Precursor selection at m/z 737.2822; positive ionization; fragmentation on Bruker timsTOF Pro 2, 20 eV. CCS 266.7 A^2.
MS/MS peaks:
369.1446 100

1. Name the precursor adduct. [2M+H]+
2. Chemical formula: C20H20N2O5
3. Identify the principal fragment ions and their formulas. 369.1446 C20H21N2O5+
